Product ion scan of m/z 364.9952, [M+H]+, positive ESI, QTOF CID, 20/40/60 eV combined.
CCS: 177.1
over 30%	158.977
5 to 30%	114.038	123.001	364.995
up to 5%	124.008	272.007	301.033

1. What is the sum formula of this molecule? C13H14Cl2N2O2S2
2. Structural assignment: n1cc(C)sc1CCNS(=O)(=O)Cc1ccc(Cl)cc1Cl
